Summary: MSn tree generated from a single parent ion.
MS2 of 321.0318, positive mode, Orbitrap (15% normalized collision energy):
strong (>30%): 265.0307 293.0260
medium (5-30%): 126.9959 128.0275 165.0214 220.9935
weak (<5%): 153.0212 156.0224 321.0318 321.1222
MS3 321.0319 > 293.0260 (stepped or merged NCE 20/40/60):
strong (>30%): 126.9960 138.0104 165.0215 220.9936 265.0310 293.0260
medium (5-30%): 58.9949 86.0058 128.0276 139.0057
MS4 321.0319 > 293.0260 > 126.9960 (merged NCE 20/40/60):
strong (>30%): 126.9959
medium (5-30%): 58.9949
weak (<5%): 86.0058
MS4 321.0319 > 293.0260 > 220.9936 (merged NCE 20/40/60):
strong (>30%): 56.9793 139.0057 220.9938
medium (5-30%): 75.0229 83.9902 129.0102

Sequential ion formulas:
C12H10ClN6OS+ -(N2)-> C12H10ClN4OS+ -(C8H7ClN2)-> C4H3N2OS+
- Ionized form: [M+H]+
- Predicted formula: C12H9ClN6OS
- Enter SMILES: O=C(Cn1nnnc1-c1ccc(Cl)cc1)Nc1nccs1
